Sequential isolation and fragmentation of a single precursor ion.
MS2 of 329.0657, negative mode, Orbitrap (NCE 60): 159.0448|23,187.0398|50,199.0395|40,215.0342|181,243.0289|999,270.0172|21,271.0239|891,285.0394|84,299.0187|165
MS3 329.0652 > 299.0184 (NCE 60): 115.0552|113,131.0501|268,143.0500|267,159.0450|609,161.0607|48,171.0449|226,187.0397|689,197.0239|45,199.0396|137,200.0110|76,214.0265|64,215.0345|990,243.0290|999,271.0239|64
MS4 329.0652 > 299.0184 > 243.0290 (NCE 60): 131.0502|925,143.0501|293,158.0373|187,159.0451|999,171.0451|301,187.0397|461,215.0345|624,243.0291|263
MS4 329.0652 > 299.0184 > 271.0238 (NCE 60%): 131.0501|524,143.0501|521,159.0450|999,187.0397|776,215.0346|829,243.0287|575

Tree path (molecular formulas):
C17H13O7- -(C2H6)-> C15H7O7- -(C2O2)-> C13H7O5-
C17H13O7- -(C2H6)-> C15H7O7- -(CO)-> C14H7O6-
ADDUCT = [M-H]-
FORMULA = C17H14O7
SMILES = COc1c(O)cc2c(c1O)C(=O)c1c(cc(C)c(O)c1OC)C2=O
NAME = Aurantio-obtusin
